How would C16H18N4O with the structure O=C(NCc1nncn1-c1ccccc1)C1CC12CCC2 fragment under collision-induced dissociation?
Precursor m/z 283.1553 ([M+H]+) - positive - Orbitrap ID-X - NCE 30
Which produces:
79.0538:5 | 81.0695:22 | 109.0644:11 | 146.0710:13 | 158.0711:5 | 175.0979:100
